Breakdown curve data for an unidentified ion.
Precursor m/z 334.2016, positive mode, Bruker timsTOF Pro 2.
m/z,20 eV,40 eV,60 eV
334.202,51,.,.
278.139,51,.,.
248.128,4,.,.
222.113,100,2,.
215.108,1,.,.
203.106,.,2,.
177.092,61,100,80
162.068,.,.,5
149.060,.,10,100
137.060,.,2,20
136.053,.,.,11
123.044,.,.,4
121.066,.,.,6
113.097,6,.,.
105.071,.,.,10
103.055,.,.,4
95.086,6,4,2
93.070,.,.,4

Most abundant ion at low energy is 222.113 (C12H16NO3+); at high energy it is 149.060 (C9H9O2+).
adduct: [M+H]+
fragments: 278.139 C15H20NO4+; 222.113 C12H16NO3+; 177.092 C11H13O2+; 149.060 C9H9O2+; 137.060 C8H9O2+; 136.053 C8H8O2+; 105.071 C8H9+
formula: C19H27NO4
smiles: CC1(C)CC(NC(=O)C(C)(C)c2ccc3c(c2)OCCO3)CCO1
name: 2-(2,3-dihydro-1,4-benzodioxin-6-yl)-N-(2,2-dimethyloxan-4-yl)-2-methylpropanamide
